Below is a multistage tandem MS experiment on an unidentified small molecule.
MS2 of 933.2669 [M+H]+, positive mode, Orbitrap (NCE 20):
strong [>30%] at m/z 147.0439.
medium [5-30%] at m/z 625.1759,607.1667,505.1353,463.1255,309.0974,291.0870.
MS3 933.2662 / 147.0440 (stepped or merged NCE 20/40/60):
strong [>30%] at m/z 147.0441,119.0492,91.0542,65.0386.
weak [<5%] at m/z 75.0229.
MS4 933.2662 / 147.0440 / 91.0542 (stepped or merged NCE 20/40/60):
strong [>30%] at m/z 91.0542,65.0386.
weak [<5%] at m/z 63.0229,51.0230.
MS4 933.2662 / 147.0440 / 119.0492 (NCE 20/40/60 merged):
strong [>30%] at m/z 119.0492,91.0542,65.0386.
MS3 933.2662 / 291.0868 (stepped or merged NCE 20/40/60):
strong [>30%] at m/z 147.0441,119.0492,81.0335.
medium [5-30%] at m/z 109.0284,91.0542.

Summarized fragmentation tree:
C43H49O23+, minus C34H42O21 gives C9H7O2+, minus C2O2 gives C7H7+
C43H49O23+, minus C34H42O21 gives C9H7O2+, minus CO gives C8H7O+
Based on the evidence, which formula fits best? C43H48O23
Identify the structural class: Flavonoids / Flavonoid glycosides
Connectivity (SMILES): COc1cc(-c2cc(=O)c3c(O)c(C4OC(CO)C(O)C(OC5OC(CO)C(O)C(O)C5OC5OC(CO)C(O)C(O)C5O)C4OC(=O)C=Cc4ccc(O)cc4)c(O)cc3o2)ccc1O
